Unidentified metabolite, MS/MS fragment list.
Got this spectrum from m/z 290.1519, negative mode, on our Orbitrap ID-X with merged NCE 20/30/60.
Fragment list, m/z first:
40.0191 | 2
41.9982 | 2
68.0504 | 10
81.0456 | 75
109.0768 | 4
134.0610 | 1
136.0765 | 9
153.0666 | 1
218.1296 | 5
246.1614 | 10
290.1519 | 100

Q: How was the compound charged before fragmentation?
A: [M-H]-
Q: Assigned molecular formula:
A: C15H21N3O3
Q: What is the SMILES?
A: OC(=O)C1CC12CCN(C(=O)c1cc(C)nn1CC)CC2
